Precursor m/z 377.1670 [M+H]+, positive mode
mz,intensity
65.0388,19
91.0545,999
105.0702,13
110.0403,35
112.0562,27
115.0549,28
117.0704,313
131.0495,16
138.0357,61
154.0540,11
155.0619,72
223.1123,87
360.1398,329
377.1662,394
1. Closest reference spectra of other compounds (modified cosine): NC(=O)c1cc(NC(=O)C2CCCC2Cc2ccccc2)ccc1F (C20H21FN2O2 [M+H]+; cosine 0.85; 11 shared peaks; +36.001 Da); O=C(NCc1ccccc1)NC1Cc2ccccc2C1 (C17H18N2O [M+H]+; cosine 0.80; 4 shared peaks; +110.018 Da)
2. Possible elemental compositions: C12H26F2N4O5S (+1.4 ppm), C23H21FN2O2 (+2.7 ppm), C17H26F2N2O3S (-9.3 ppm); 97 CHNOPSFCl formulas within 10 ppm
3. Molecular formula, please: C23H21FN2O2
4. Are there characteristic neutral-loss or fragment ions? 91.0545 = benzyl/tropylium
5. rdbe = 14
6. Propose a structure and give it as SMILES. NC(=O)c1cc(NC(=O)C(Cc2ccccc2)Cc2ccccc2)ccc1F
7. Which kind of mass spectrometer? Bruker timsTOF Pro 2
8. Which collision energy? 20/40/60 eV combined
9. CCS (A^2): 189.6
